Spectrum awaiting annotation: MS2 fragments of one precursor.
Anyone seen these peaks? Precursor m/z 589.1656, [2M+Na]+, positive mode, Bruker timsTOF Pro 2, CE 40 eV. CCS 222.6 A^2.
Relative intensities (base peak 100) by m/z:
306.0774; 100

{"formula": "C13H17NO4S", "smiles": "O=C(O)C1CCCN(S(=O)(=O)Cc2ccccc2)C1"}
